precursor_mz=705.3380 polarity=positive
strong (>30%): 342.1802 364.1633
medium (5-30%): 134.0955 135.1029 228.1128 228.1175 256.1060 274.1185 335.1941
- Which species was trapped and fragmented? [2M+Na]+
- Which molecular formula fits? C19H23N3O3
- For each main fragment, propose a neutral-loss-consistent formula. 364.1633 C19H23N3NaO3+, 274.1185 C14H16N3O3+, 256.1060 C12H15N3NaO2+, 228.1128 C13H14N3O+, 134.0955 C9H12N+
- Which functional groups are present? carboxylic acid, amide, benzene ring, pyrazole
- Compound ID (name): 3-[(1-cyclopentyl-1H-pyrazol-5-yl)formamido]-2-methyl-2-phenylpropanoic acid
- Structure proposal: CC(CNC(=O)c1ccnn1C1CCCC1)(C(=O)O)c1ccccc1
- Instrument: Bruker timsTOF Pro 2
- CE: 20/40/60 eV combined
- CCS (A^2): 253.9
